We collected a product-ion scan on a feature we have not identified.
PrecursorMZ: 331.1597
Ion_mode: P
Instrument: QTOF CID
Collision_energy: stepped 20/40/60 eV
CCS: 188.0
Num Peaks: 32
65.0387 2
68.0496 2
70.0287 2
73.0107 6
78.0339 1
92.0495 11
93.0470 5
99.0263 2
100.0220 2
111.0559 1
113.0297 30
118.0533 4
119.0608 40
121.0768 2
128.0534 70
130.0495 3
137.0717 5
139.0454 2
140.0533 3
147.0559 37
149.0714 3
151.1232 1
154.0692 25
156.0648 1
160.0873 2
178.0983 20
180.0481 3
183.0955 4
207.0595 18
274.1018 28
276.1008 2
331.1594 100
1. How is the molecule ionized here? [M+H]+
2. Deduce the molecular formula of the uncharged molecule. C17H22N4OS
3. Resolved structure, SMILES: CCc1nc(C)c(C(C)N(C)C(=O)c2cnc(C3CC3)nc2)s1
